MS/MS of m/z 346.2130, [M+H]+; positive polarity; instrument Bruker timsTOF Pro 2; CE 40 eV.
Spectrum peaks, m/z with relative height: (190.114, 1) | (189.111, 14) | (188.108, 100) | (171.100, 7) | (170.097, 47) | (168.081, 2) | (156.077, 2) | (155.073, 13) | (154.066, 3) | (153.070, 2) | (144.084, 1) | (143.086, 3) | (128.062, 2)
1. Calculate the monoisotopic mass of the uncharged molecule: 345.2052
2. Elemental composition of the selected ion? C19H28N3O3+
3. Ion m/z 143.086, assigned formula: C11H11+
4. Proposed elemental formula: C19H27N3O3
5. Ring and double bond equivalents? 8
6. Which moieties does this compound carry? amide; alcohol; aniline nitrogen; benzene ring; piperidine; pyrrolidine
7. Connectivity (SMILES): Cc1ccc(N2CCCC2)c(C(=O)N2CCCC(O)(CC(N)=O)C2)c1
